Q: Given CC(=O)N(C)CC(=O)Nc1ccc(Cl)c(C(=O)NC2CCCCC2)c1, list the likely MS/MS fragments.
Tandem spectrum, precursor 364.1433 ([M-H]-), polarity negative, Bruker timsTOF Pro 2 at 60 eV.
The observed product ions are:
# M/Z,Relative
161.0723,1.000
215.1187,0.670
251.0950,0.214
322.1344,0.119
90.0349,0.116
92.0500,0.075
322.1270,0.047
322.1420,0.047
145.0414,0.044
97.0177,0.037
251.1046,0.035
132.0357,0.026
